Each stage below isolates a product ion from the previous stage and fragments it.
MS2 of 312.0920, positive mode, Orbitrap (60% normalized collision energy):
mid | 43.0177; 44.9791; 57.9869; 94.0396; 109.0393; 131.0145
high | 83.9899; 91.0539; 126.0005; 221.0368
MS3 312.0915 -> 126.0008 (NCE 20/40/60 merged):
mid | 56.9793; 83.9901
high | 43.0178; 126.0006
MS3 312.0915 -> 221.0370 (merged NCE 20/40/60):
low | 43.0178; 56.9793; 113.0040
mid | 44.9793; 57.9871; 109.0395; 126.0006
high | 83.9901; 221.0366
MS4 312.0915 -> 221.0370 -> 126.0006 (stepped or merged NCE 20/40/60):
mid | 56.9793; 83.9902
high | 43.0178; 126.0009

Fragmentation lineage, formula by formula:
C15H14N5OS+ -(C7H7)-> C8H7N5OS+
Adduct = [M+H]+
Formula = C15H13N5OS
Smiles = C(Cc1ccccc1)c1nnc2sc(-c3cc(C)on3)nn12
